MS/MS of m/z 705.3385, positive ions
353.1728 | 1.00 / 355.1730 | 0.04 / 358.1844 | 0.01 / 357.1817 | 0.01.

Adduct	[2M+H]+
Neutral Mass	352.1648
Formula	C18H20N6O2
Instrument	Bruker timsTOF Pro 2
Collision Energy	20 eV
Ccs	255.0
